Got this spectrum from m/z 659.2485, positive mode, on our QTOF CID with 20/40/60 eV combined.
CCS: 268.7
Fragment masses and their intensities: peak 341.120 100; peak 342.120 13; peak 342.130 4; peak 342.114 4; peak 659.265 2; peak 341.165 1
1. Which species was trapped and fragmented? [2M+Na]+
2. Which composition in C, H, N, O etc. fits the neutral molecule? C13H17F3N4O2
